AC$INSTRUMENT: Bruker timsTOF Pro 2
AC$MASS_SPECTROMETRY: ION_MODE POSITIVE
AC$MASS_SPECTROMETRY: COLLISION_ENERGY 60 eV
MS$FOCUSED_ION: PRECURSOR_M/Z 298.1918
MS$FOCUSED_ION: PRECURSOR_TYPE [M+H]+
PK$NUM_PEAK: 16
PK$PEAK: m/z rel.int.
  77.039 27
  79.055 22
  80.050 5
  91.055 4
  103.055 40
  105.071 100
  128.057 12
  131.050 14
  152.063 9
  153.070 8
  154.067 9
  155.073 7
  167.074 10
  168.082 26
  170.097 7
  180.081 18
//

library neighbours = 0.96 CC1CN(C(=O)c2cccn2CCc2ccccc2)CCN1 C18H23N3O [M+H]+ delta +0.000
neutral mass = 297.1841
candidate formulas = C18H23N3O (+1.4 ppm), C8H21F2N9O (+2.7 ppm), C15H27N3OS (-10.0 ppm); 16 CHNOPSFCl formulas within 10 ppm
formula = C18H23N3O
fragments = 105.071 C8H9+; 103.055 C8H7+; 77.039 C6H5+
smiles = c1cc(C(=O)N2CCC(CN)C2)n(CCc2ccccc2)c1
